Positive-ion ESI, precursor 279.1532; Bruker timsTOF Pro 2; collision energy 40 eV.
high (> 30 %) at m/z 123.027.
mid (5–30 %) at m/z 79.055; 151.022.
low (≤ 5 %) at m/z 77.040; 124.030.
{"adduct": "[M+H]+", "candidate_formulas": "C15H22N2OS (+2.3 ppm), C12H20F6 (-3.6 ppm), C13H24FO3P (+4.4 ppm), C11H22N2O6 (-6.7 ppm), C16H23O2P (+8.5 ppm); 18 CHNOPSFCl formulas within 10 ppm", "formula": "C15H22N2OS", "fragments": "151.022 C8H7OS+, 123.027 C7H7S+, 79.055 C6H7+", "groups": "amide, secondary amine, piperidine, thiophene", "smiles": "CNCC1CCCN(C(=O)c2sccc2C2CC2)C1"}
